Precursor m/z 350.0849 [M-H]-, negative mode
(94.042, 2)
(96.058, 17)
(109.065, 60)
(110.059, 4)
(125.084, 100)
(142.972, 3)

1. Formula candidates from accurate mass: C15H18ClN5OS (+0.3 ppm), C18H19F2NS2 (-1.5 ppm), C11H18ClN5O6 (-6.8 ppm); 100 CHNOPSFCl formulas within 10 ppm
2. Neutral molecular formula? C15H18ClN5OS
3. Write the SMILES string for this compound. CCc1nc(CNC(=O)NC2CCSc3ccc(Cl)cc32)n[nH]1
4. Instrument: Bruker timsTOF Pro 2
5. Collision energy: 60 eV
6. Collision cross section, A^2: 182.4
